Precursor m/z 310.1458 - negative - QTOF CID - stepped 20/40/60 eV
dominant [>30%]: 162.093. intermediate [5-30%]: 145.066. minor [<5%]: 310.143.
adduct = [M-H]-
neutral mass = 311.1521
candidate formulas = C9H22FN7O2S (-2.9 ppm), C19H21NO3 (+3.0 ppm), C17H23F2NS (+3.7 ppm), C13H23F2NO5 (-4.3 ppm), C14H21F4NO2 (+7.2 ppm); 26 CHNOPSFCl formulas within 10 ppm
formula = C19H21NO3
precursor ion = C19H20NO3-
fragments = 162.093 C10H12NO-; 145.066 C10H9O-
smiles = Cc1ccccc1CCC(=O)NCC(C(=O)O)c1ccccc1
